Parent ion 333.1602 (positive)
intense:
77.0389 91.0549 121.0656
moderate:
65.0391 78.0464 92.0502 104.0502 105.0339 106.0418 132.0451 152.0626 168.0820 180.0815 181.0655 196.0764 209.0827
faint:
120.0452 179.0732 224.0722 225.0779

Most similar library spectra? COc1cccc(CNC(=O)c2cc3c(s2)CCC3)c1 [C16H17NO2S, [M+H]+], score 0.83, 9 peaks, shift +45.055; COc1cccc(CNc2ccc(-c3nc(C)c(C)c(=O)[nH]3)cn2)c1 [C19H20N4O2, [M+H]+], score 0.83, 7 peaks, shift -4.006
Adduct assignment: [M+H]+
Which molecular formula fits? C21H20N2O2
Substructures: amide; methoxy; aniline nitrogen; benzene ring
SMILES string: COc1cccc(CNc2ccccc2C(=O)Nc2ccccc2)c1
So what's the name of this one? 2-{[(3-methoxyphenyl)methyl]amino}-N-phenylbenzamide
MS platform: Bruker timsTOF Pro 2
CE: 60 eV
CCS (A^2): 180.6
